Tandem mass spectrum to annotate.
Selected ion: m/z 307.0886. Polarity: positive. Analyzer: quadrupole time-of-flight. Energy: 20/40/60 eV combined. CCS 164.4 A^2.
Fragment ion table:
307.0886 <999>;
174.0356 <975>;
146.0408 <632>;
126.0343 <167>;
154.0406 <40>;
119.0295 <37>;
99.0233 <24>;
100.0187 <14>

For [M+H-NH3]+ the neutral molecule weighs 307.0886 + 16.0193 = 323.1079.
Taking C18H14FN3O2 from the 55 candidates at 10 ppm (+2.7 ppm error, RDBE 13).
Interpretation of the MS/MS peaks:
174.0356 C10H5FNO+, loss of C8H7NO
146.0408 C9H5FN+, loss of C9H7NO2
126.0343 C9H4N+, loss of C9H8FNO2
Likely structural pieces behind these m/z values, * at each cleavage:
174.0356 *C(=O)c1cc(F)cc2cccnc12
146.0408 *c1cc(F)cc2cccnc12
126.0343 *c1cc(*)c2ncccc2c1
The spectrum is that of N-(2-carbamoyl-3-methylphenyl)-6-fluoroquinoline-8-carboxamide, C18H14FN3O2, SMILES Cc1cccc(NC(=O)c2cc(F)cc3cccnc23)c1C(N)=O.
